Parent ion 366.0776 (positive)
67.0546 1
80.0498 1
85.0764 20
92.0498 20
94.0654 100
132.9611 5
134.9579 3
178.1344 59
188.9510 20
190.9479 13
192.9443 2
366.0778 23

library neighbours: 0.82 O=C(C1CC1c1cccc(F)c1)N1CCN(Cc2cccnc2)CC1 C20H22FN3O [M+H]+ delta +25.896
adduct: [M+H]+
candidate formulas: C12H13F6NO5 (+1.5 ppm), C17H17Cl2N3O2 (+1.5 ppm), C13H15ClF3N5S (+4.0 ppm), C18H20ClNOS2 (+7.8 ppm); 128 CHNOPSFCl formulas within 10 ppm
formula: C17H17Cl2N3O2
fragments: 188.9510 C7H3Cl2O2+, 178.1344 C10H16N3+, 94.0654 C6H8N+, 92.0498 C6H6N+, 85.0764 C4H9N2+
smiles: O=C(c1c(O)cc(Cl)cc1Cl)N1CCN(Cc2cccnc2)CC1
instrument: Bruker timsTOF Pro 2
collision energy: stepped 20/40/60 eV
ccs: 179.9
